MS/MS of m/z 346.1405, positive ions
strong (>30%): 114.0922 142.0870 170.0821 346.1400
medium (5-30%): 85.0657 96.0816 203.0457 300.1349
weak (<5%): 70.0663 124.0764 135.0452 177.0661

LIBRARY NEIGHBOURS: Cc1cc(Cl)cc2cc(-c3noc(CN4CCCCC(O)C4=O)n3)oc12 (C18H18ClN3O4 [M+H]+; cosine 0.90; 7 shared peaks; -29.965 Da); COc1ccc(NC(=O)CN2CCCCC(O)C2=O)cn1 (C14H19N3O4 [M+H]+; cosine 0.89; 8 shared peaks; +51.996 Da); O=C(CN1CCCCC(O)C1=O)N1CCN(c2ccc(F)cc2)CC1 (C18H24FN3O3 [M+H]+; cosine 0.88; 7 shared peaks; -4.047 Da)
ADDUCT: [M+H]+
CANDIDATE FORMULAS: C17H19N3O5 (+2.2 ppm), C15H24NO6P (-2.6 ppm), C14H29ClFNOS2 (-8.9 ppm), C12H23Cl2F2N5 (+9.8 ppm); 65 CHNOPSFCl formulas within 10 ppm
FORMULA: C17H19N3O5
FRAGMENTS: 300.1349 C16H18N3O3+; 203.0457 C10H7N2O3+; 142.0870 C7H12NO2+; 124.0764 C7H10NO+; 114.0922 C6H12NO+; 96.0816 C6H10N+; 85.0657 C5H9O+; 70.0663 C4H8N+
GROUPS: ester, lactam, alcohol, methoxy, benzene ring
NAME: methyl 4-{5-[(3-hydroxy-2-oxoazepan-1-yl)methyl]-1,2,4-oxadiazol-3-yl}benzoate
SMILES: COC(=O)c1ccc(-c2noc(CN3CCCCC(O)C3=O)n2)cc1
INSTRUMENT: Bruker timsTOF Pro 2
COLLISION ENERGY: 20/40/60 eV combined
CCS: 190.4
